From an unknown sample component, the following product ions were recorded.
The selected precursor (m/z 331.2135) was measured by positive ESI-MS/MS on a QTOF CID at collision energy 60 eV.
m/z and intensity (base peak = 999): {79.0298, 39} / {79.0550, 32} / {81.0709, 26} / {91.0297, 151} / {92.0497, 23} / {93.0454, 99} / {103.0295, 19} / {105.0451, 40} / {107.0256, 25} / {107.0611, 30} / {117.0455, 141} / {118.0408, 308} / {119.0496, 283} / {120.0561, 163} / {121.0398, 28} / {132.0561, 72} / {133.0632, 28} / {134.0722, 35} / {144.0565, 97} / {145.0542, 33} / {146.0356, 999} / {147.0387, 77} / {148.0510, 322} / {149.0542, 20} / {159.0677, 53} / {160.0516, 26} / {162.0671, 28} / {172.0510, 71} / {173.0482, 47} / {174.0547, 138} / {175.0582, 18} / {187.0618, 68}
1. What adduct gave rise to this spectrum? [M+H]+
2. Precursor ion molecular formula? C18H27N4O2+
3. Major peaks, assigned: 148.0510 C7H6N3O+, 146.0356 C7H4N3O+, 118.0408 C6H4N3+
4. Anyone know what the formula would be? C18H26N4O2
5. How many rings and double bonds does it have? 8
6. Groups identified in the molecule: amide; pyrazole
7. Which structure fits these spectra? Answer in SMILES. CCCN(C(=O)c1cnn2ccncc12)C1CC(OCC)C1(C)C
